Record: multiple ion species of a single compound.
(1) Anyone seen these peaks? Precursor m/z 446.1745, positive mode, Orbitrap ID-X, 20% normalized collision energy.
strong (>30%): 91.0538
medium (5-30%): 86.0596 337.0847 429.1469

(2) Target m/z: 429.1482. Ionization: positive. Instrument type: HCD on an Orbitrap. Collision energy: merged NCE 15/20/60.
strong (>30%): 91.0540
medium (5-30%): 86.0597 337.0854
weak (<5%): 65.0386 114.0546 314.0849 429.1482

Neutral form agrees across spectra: 428.1407 from 446.1745 as [M+NH4]+, 428.1409 from 429.1482 as [M+H]+.
Candidate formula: C22H24N2O5S. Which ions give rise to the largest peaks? from the [M+H]+ precursor, 337.0854 C15H17N2O5S+; 114.0546 C5H8NO2+; 91.0540 C7H7+; 86.0597 C4H8NO+. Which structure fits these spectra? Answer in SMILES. CCN1C(C(=O)N2CCOCC2)=C(OCc2ccccc2)c2ccccc2S1(=O)=O.
